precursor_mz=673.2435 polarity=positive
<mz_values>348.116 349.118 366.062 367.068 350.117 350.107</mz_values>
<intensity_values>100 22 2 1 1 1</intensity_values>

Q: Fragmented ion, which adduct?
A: [2M+Na]+
Q: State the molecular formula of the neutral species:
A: C15H20FN3O2S
Q: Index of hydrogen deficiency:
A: 7
Q: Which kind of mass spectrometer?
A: Bruker timsTOF Pro 2
Q: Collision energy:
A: 20/40/60 eV combined
Q: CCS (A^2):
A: 246.6
